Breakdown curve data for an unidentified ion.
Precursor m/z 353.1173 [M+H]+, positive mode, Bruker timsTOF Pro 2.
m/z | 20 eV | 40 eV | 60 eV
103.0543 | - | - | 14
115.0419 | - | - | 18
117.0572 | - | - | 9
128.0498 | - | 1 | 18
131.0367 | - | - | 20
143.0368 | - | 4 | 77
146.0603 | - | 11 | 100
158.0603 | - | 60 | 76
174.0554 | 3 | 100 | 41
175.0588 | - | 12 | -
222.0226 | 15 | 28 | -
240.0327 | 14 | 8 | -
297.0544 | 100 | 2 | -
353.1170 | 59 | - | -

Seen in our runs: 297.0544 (C12H13N2O5S+) tops the low-energy scan, 146.0603 (C9H8NO+) tops the high-energy scan.
Q: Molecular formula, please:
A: C16H20N2O5S
Q: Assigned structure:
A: CCC(C)N(CC(=O)O)S(=O)(=O)c1ccc(OC)c2cccnc12
